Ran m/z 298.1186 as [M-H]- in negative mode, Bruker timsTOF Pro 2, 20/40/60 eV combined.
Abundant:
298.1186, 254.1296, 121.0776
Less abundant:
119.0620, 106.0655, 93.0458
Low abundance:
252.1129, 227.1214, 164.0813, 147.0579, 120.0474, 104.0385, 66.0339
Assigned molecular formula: C16H17N3O3. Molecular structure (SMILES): O=C(O)c1cc(NC(=O)c2cnn3c2CCCC3)ccc1C. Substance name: 2-methyl-5-{4H,5H,6H,7H-pyrazolo[1,5-a]pyridine-3-amido}benzoic acid.
